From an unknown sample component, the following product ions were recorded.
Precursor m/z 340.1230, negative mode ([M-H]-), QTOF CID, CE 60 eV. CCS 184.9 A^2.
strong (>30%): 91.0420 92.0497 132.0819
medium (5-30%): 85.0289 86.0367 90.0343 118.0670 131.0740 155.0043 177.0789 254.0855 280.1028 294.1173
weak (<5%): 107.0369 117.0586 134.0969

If [M-H]- is correct, the neutral compound is 340.1230 + 1.0073 = 341.1303 Da.
Got 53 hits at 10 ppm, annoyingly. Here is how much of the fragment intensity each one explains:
C16H21ClFN3O2 -1.0 ppm, 100%
C16H23NO5S +1.7 ppm, 100%
C17H25ClNO2P -2.5 ppm, 100%
C18H20N3O2P +2.8 ppm, 100%
C9H21ClFN9S -3.1 ppm, 98%
Fragment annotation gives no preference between C16H23NO5S and C18H20N3O2P; C16H23NO5S is the formula (+1.7 ppm, RDBE 6).
With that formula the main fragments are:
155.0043 C6H5NO2S-, loss of C10H17O3
132.0819 C9H10N-, loss of C7H12O5S
131.0740 C9H9N-, loss of C7H13O5S
92.0497 C6H6N-, loss of C10H16O5S
90.0343 C6H4N-, loss of C10H18O5S
86.0367 C4H6O2-, loss of C12H16NO3S
85.0289 C4H5O2-, loss of C12H17NO3S
Q: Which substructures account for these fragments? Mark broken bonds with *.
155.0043 *c1ccc(NS(*)(=O)=O)cc1
132.0819 *Nc1ccc(C(*)(C)C)cc1
131.0740 *Nc1ccc(C(*)(C)C)cc1
92.0497 *Nc1ccc(*)cc1
Verdict: CC(C)(C(=O)O)c1ccc(NS(=O)(=O)CC2CCCCO2)cc1 (formula C16H23NO5S).
